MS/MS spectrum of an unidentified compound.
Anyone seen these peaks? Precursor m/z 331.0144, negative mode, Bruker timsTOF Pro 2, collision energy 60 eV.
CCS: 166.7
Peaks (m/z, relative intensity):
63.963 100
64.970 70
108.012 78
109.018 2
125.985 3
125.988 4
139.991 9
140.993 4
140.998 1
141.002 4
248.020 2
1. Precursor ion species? [M-H]-
2. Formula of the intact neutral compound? C10H12ClF3N2O3S
3. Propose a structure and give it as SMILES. CN(C)S(=O)(=O)Nc1ccc(OCC(F)(F)F)c(Cl)c1
